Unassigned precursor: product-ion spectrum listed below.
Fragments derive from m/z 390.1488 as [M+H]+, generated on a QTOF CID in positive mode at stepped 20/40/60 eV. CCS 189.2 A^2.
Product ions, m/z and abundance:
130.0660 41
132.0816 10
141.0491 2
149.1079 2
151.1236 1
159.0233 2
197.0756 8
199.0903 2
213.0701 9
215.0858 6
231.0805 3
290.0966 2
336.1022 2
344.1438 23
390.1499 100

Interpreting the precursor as [M+H]+ gives M = 390.1488 - 1.0073, i.e. 389.1415 Da.
Taking C19H23N3O4S from the 111 candidates at 10 ppm (+1.5 ppm error, RDBE 10).
Explaining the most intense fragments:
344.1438 C18H22N3O2S+, loss of formic acid (or H2O + CO) (CH2O2)
197.0756 C9H13N2OS+, loss of C10H11NO3
132.0816 C9H10N+, loss of C10H14N2O4S
130.0660 C9H8N+, loss of C10H16N2O4S
Bond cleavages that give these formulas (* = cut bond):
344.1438 *C1Cc2ccccc2CN1S(=O)(=O)c1cn(CC2CC2)c(CC)n1
132.0816 *C1Cc2ccccc2CN1*
130.0660 *C1Cc2ccccc2CN1*
Output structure CCc1nc(S(=O)(=O)N2Cc3ccccc3CC2C(=O)O)cn1CC1CC1, formula C19H23N3O4S.
